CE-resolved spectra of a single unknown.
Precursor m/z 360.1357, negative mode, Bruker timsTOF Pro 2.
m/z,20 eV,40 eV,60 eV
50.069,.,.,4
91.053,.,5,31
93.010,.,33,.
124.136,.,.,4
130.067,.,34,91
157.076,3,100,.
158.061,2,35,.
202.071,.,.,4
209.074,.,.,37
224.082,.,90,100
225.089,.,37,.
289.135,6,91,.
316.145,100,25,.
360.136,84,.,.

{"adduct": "[M-H]-", "formula": "C21H19N3O3", "smiles": "O=C(O)C1Cc2ccccc2CN1C(=O)c1cnn(Cc2ccccc2)c1"}
